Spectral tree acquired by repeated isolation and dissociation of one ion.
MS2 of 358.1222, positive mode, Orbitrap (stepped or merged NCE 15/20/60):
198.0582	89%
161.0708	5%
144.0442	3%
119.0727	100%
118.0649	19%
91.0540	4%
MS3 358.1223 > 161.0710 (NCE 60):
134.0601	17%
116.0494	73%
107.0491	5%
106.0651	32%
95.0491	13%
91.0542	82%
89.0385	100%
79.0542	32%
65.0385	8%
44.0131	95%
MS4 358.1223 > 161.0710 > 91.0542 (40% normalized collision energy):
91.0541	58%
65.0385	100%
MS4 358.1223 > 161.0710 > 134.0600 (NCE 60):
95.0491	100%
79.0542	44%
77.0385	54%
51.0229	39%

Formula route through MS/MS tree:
C18H20N3O3S+ -(C9H11NO2S)-> C9H9N2O+ -(C2H2N2O)-> C7H7+
C18H20N3O3S+ -(C9H11NO2S)-> C9H9N2O+ -(CHN)-> C8H8NO+
1. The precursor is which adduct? [M+H]+
2. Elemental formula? C18H19N3O3S
3. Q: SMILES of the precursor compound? CC(NC(=O)c1cccc(CC#N)c1)c1ccccc1NS(C)(=O)=O
